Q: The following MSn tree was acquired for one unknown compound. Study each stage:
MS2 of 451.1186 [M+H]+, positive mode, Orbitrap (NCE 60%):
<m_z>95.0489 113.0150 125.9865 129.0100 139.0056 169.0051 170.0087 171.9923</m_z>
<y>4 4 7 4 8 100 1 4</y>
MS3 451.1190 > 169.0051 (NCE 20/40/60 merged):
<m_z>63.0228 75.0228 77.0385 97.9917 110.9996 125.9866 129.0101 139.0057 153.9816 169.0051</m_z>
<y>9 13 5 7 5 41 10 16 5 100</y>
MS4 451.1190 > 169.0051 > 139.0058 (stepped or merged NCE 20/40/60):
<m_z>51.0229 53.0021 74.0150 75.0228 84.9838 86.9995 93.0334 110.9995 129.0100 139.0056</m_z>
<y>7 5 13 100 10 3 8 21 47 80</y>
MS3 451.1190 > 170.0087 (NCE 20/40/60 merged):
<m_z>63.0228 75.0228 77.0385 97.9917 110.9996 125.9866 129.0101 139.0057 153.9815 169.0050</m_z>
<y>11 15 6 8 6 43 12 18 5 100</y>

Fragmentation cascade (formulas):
C22H25Cl2N2O4+ -(C14H19ClN2O2)-> C8H6ClO2+
Q: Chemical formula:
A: C22H24Cl2N2O4
Q: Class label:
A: Benzenoids > Benzene and substituted derivatives > Benzoic acids and derivatives
Q: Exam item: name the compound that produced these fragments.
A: (2,5-dimethylpiperazine-1,4-diyl)bis[(5-chloro-2-methoxyphenyl)methanone]
Q: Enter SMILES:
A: COc1ccc(Cl)cc1C(=O)N1CC(C)N(C(=O)c2cc(Cl)ccc2OC)CC1C
